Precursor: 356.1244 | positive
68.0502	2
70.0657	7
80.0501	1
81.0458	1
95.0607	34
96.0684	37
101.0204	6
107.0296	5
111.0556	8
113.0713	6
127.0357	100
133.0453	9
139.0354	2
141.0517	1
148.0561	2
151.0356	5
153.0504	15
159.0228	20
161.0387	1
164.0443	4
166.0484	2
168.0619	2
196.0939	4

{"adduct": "[M+H]+", "neutral_mass": "355.1166", "formula": "C16H19F2N3O2S", "fragments": "153.0504 C9H7F2+, 151.0356 C9H5F2+, 133.0453 C9H6F+, 127.0357 C7H5F2+, 107.0296 C7H4F+, 96.0684 C5H8N2+, 95.0607 C5H7N2+, 70.0657 C4H8N+", "diagnostic_ions": "70.0657 = pyrrolinium (proline/pyrrolidine immonium)", "smiles": "Cc1c(S(=O)(=O)N2CCCC2Cc2cc(F)ccc2F)cnn1C", "name": "4-({2-[(2,5-difluorophenyl)methyl]pyrrolidin-1-yl}sulfonyl)-1,5-dimethyl-1H-pyrazole", "instrument": "Bruker timsTOF Pro 2", "collision_energy": "60 eV", "ccs": "170.8"}
